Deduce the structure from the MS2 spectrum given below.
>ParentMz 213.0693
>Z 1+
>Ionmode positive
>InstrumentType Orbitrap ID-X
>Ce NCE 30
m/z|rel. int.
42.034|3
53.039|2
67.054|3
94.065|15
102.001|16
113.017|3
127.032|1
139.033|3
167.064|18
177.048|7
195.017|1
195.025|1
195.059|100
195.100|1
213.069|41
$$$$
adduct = [M+H]+
neutral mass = 212.0619
precursor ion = C9H13N2O2S+
neutral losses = H2O (water) to 195.059, H4O2 (two waters) to 177.048, CH2O2 (formic acid (or H2O + CO)) to 167.064
formula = C9H12N2O2S
rdbe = 5
groups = carboxylic acid, aniline nitrogen, piperidine, thiazole
smiles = O=C(O)C1CCCN(c2nccs2)C1
